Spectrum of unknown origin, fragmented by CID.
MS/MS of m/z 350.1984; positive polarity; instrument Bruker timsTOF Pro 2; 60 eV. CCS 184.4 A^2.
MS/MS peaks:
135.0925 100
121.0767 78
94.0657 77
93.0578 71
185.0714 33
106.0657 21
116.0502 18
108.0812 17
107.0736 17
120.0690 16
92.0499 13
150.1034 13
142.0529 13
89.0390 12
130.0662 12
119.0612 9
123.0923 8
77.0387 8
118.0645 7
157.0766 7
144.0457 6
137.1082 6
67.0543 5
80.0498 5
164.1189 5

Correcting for [M+H]+, the parent compound comes out at 350.1984 - 1.0073 = 349.1911 Da.
Q: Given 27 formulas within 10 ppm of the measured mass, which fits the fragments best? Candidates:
C17H24FN5O2 -0.8 ppm, 99%
C18H28N3O2P -2.3 ppm, 99%
C20H23N5O +2.5 ppm, 99%
C17H27N5OS -7.2 ppm, 99%
Parsimony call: C20H23N5O (+2.5 ppm, RDBE 12) beats C17H24FN5O2, which covers the fragments equally but needs more heteroatom kinds.
Annotated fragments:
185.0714 C11H9N2O+, loss of C9H15N3
135.0925 C8H11N2+, loss of C12H13N3O
121.0767 C7H9N2+, loss of C13H15N3O
94.0657 C6H8N+, loss of C14H16N4O
93.0578 C6H7N+, loss of C14H17N4O
Correct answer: c1cccc(-n2nc(C(=O)N(C)Cc3ccc(N(C)C)nc3)cc2C)c1 with formula C20H23N5O
